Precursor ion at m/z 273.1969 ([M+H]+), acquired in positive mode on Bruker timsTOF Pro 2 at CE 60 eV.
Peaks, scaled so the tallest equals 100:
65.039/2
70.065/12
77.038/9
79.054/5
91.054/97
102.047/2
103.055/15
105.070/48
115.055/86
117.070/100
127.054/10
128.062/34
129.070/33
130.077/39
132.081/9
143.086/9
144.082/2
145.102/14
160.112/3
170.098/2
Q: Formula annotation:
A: C17H24N2O
Q: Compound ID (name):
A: 2-(1-aminocyclobutyl)-1-(1-ethyl-1,2,3,4-tetrahydroisoquinolin-2-yl)ethan-1-one
Q: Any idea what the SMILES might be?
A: N1(C(=O)CC2(N)CCC2)CCc2ccccc2C1CC
